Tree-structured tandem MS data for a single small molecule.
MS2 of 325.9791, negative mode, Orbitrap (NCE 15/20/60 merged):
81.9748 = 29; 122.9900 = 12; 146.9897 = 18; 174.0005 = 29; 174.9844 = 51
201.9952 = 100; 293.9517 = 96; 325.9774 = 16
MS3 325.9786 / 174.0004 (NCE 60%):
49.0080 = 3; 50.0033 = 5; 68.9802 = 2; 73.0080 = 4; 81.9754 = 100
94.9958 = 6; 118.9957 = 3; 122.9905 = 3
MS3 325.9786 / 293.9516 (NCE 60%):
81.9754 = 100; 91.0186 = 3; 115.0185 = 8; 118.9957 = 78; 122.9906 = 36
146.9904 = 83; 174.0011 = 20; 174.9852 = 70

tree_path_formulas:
C12H8NO6S2-, minus CH4O gives C11H4NO5S2-
adduct: [M-H]-
formula: C12H9NO6S2
smiles: c12sc(-c3ccco3)cc1S(=O)(=O)NC(C(=O)OC)=C2O
